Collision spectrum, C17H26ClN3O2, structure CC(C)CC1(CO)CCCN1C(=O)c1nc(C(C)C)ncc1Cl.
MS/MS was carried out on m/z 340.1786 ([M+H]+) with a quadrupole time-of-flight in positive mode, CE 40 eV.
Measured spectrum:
81.0709;24, 96.0818;40, 112.9910;38, 140.1445;29, 155.0382;100, 157.0537;12, 212.0595;17, 238.1113;12
CCS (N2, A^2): 179.3
